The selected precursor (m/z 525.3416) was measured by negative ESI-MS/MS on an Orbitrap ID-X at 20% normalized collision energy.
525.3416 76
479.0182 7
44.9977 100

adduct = [M+HCOO]-
formula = C28H48O6
smiles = CC(C)C(C)C(O)C(O)C(C)C1CCC2C3COC(=O)C4CC(O)C(O)CC4(C)C3CCC12C
reported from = Vicia faba, Catharanthus roseus, Arabidopsis thaliana, Fagopyrum esculentum, among others
